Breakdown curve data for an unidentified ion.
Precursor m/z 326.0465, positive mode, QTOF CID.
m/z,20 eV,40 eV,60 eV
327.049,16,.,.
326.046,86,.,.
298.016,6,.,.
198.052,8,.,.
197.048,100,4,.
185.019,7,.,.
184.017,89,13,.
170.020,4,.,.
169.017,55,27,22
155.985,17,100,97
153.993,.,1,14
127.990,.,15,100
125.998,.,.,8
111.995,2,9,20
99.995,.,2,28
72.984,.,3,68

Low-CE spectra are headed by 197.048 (C9H10ClN2O+); high-CE spectra are headed by 127.990 (C5H3ClNO+).
Ionization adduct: [M+H]+
Which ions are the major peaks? 197.048 C9H10ClN2O+, 184.017 C8H7ClNO2+, 169.017 C7H6ClN2O+, 155.985 C6H3ClNO2+, 127.990 C5H3ClNO+, 111.995 C5H3ClN+, 99.995 C4H3ClN+
Formula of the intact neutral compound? C14H13Cl2N3O2
Compound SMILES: CCOc1ncc(C(=O)N(C)c2ccc(Cl)cn2)cc1Cl
